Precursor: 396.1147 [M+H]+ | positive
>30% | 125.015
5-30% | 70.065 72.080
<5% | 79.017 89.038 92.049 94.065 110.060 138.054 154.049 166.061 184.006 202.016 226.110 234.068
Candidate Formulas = C10H22N9O2PS2 (-0.3 ppm), C18H22ClN3O3S (+1.0 ppm), C16H27ClNO4PS (-3.2 ppm), C15H21Cl2F2N5O (-4.3 ppm); 85 CHNOPSFCl formulas within 5 ppm
Formula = C18H22ClN3O3S
Diagnostic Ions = 125.015 = chlorobenzyl, 70.065 = pyrrolinium (proline/pyrrolidine immonium)
Class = Carboxylic acids and derivatives / Carboxylic acid derivatives
Smiles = c1(C)[nH]c(C(=O)NCc2ccccc2Cl)c(C)c1S(=O)(=O)N1CCCC1
Name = N-[(2-CHLOROPHENYL)METHYL]-3,5-DIMETHYL-4-(PYRROLIDINE-1-SULFONYL)-1H-PYRROLE-2-CARBOXAMIDE
Instrument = Orbitrap ID-X
Collision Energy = 60% (normalized)
